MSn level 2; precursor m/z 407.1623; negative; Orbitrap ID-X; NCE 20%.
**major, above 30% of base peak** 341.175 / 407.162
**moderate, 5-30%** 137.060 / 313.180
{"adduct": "[M+Cl]-", "formula": "C22H28O5", "groups": "ketone; alcohol; steroid-type tetracycle", "smiles": "CC1CC2C3CCC4=CC(=O)C=CC4(C)C3C(=O)CC2(C)C1(O)C(=O)CO", "name": "meprednisone"}
